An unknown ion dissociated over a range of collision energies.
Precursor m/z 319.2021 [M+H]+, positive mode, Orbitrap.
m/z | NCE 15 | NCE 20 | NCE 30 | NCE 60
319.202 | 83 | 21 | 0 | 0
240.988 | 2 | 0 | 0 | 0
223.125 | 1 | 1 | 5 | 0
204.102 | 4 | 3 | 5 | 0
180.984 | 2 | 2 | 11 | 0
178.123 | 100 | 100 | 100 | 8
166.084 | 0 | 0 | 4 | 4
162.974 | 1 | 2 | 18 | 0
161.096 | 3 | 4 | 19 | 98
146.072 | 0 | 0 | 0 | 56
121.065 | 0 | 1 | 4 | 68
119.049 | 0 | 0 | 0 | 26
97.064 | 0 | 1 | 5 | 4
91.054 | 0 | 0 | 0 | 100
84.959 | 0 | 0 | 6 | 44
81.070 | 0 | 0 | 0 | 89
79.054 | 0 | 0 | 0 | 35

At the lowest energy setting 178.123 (C11H16NO+) is the base peak; at the highest, 91.054 (C7H7+) is.
Q: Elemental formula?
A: C18H26N2O3
Q: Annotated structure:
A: COc1ccccc1C1CCN(C(=O)NC2CCC(O)CC2)C1
